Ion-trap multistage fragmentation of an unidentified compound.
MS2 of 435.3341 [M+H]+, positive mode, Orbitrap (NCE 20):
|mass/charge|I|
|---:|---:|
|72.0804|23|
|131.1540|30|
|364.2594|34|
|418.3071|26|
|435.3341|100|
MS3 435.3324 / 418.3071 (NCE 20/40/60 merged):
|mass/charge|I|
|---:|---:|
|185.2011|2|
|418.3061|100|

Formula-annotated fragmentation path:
C24H43N4O3+, minus H3N gives C24H40N3O3+
Question: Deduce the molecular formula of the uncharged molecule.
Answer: C24H42N4O3
Question: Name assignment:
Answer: Philanthotoxin-74
Question: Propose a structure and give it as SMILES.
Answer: CCCC(=O)NC(Cc1ccc(O)cc1)C(=O)NCCCCCCCNCCCCN
